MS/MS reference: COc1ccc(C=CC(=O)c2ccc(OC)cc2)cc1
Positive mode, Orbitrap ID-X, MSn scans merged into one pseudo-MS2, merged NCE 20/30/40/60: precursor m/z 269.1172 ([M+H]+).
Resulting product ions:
269.117 100
251.107 4
161.060 97
135.044 88
133.065 62
125.060 8
118.041 36
105.070 6
103.054 19
95.049 28
92.026 32
90.046 44
89.038 19
79.054 20
77.038 34
64.031 14
63.023 8
53.038 4
51.023 15
